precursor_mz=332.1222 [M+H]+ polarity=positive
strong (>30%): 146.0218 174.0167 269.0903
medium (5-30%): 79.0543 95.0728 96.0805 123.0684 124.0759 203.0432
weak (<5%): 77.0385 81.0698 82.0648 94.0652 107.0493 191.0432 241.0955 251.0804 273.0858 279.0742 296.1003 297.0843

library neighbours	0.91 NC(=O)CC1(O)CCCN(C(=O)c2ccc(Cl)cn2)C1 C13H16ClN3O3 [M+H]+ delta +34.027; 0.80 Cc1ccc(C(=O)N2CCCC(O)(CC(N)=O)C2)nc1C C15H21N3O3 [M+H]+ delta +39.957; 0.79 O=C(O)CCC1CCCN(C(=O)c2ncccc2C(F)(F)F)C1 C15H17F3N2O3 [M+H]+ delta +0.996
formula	C14H16F3N3O3
precursor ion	C14H17F3N3O3+
smiles	C(F)(F)(F)c1cccc(C(=O)N2CCCC(O)(CC(N)=O)C2)n1
instrument	Bruker timsTOF Pro 2
collision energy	40 eV
ccs	167.3
